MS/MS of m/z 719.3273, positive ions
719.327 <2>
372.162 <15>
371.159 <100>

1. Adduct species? [2M+Na]+
2. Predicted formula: C18H24N2O5
3. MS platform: Bruker timsTOF Pro 2
4. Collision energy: 20/40/60 eV combined
5. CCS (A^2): 265.8
